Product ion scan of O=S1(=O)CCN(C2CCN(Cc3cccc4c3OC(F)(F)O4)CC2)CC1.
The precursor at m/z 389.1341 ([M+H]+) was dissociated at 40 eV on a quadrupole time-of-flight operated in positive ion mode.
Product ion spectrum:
strong (>30%): 171.0258 254.0990
weak (<5%): 105.0336
CCS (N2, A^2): 182.8
